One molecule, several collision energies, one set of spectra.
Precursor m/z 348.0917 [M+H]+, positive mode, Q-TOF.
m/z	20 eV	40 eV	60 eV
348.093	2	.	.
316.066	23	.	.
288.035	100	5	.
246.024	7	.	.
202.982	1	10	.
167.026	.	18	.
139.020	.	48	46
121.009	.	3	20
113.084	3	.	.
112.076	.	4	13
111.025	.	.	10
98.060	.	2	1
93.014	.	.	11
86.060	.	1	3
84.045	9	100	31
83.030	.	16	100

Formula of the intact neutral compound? C14H18FNO6S
Proposed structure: COCCC1COCCN1S(=O)(=O)c1ccc(C(=O)O)c(F)c1
So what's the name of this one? 2-fluoro-4-{[3-(2-methoxyethyl)morpholin-4-yl]sulfonyl}benzoic acid
